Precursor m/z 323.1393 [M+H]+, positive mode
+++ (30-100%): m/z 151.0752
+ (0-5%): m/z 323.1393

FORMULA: C19H18N2O3
INSTRUMENT: Orbitrap ID-X
COLLISION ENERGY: 30% (normalized)
